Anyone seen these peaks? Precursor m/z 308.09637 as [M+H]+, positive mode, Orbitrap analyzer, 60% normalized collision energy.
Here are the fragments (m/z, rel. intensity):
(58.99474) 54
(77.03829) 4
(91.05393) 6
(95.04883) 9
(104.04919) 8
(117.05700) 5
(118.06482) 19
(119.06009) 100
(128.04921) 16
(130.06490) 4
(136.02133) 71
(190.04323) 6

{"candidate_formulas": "C16H13N5S (-0.2 ppm), C15H15ClFN3O (+1.1 ppm), C9H19F2NO6S (-3.3 ppm), C18H14ClN3 (+4.8 ppm); 24 CHNOPSFCl formulas within 5 ppm", "formula": "C16H13N5S", "fragments": "190.04323 C9H8N3S+; 119.06009 C7H7N2+; 77.03829 C6H5+", "smiles": "c1ccc(Nc2nnc(Cn3cnc4ccccc43)s2)cc1"}
